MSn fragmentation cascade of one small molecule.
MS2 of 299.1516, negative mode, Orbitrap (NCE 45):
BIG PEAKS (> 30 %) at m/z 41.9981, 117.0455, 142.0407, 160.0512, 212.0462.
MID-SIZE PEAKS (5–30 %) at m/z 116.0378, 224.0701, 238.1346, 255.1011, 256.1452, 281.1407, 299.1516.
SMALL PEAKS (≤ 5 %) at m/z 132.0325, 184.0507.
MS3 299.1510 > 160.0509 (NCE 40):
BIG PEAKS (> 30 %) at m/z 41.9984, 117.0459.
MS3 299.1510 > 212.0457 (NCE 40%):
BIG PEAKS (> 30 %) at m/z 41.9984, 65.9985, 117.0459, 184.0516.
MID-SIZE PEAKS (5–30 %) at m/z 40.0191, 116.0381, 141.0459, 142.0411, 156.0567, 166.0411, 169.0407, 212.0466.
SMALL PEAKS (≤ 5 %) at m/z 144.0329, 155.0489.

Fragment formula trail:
C16H19N4O2- -(C8H13NO)-> C8H6N3O-
C16H19N4O2- -(C5H13N)-> C11H6N3O2-
Q: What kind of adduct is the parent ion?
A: [M-H]-
Q: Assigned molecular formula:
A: C16H20N4O2
Q: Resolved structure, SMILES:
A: CC(C)CC1C(=O)NCCN1C(=O)c1cc2cnccc2[nH]1
